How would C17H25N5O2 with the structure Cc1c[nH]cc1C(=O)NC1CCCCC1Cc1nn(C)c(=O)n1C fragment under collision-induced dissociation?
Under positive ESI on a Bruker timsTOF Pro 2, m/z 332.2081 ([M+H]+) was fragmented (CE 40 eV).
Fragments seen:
80.050:5 108.045:100 126.067:17 208.145:41 225.172:3
